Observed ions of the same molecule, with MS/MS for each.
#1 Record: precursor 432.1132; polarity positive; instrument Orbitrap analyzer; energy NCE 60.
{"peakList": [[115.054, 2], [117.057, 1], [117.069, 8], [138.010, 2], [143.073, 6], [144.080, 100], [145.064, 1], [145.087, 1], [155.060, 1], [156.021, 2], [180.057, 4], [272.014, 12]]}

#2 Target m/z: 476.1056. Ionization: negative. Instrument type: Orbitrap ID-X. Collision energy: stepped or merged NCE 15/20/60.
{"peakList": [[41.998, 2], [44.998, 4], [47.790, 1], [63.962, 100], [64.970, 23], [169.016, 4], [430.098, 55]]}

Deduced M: 431.1059 from 432.1132 as [M+H]+; 431.1074 from 476.1056 as [M+HCOO]-.
Give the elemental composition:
C21H22ClN3O3S
What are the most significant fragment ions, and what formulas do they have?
from the [M+HCOO]- precursor, 430.098 C21H21ClN3O3S-
Please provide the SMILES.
O=C(NCCc1c[nH]c2ccccc12)c1ccc(Cl)c(N2CCCCS2(=O)=O)c1
